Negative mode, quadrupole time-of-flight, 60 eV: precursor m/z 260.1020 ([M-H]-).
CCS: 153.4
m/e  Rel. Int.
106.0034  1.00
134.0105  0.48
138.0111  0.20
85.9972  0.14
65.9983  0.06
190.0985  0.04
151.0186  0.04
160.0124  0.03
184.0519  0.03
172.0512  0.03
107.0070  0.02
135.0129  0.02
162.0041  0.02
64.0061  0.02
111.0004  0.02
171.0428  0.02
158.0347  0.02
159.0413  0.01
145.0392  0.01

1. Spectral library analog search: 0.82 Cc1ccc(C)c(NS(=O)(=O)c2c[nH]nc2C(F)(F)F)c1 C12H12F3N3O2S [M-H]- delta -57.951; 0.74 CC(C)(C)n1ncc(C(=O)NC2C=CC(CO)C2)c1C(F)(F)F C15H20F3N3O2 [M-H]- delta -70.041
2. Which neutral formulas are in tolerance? C13H18ClF2N (-1.2 ppm), C11H14F3N3O (+1.5 ppm), C8H16ClN7O (-4.6 ppm), C11H17F2N3S (-7.1 ppm); 14 CHNOPSFCl formulas within 10 ppm
3. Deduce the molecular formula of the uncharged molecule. C11H14F3N3O
4. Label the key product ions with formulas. 190.0985 C10H12N3O-, 160.0124 C5HF3N3-, 138.0111 C5HFN3O-, 134.0105 C4HF3N2-, 106.0034 C4N3O-
5. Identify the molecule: 1-[5-(trifluoromethyl)-1H-pyrazole-4-carbonyl]azepane
6. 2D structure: O=C(c1cn[nH]c1C(F)(F)F)N1CCCCCC1
